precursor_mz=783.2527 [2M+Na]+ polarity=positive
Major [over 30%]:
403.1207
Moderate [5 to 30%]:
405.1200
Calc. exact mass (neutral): 380.1307
Give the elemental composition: C20H20N4O2S
What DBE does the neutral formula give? 13
Instrument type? Bruker timsTOF Pro 2
Energy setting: stepped 20/40/60 eV
CCS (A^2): 289.1
